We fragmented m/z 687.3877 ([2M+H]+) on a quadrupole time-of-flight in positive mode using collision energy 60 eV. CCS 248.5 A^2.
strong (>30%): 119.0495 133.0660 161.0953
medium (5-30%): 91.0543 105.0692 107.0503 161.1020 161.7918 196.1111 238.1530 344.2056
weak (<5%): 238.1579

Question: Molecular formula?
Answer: C19H25N3O3
Question: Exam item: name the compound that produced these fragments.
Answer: {[2-(cyclopropylmethoxy)phenyl]methyl}({[(2R,5S)-5-(3-methyl-1,2,4-oxadiazol-5-yl)oxolan-2-yl]methyl})amine
Question: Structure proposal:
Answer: Cc1noc(C2CCC(CNCc3ccccc3OCC3CC3)O2)n1
